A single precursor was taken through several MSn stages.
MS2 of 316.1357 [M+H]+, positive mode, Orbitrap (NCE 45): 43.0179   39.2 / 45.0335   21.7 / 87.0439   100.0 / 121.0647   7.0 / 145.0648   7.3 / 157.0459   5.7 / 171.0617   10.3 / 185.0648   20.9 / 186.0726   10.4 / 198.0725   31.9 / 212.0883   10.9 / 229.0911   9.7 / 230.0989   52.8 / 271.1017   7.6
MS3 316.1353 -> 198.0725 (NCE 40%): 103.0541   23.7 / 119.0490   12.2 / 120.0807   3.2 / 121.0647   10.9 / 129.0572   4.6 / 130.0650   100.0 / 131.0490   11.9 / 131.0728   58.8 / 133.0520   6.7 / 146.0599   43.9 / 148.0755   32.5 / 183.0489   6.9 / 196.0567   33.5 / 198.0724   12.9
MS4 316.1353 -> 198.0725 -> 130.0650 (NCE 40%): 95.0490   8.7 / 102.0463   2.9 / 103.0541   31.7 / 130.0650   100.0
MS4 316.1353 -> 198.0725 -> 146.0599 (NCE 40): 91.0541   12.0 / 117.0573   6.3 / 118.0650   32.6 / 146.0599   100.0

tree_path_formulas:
C15H20F2NO4+ -(C5H10O3)-> C10H10F2NO+ -(CH2F2O)-> C9H8N+
C15H20F2NO4+ -(C5H10O3)-> C10H10F2NO+ -(CH2F2)-> C9H8NO+
Provide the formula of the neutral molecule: C15H19F2NO4. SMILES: C(CCN1CCOC(c2ccc(OC(F)F)cc2)C1)C(=O)O.
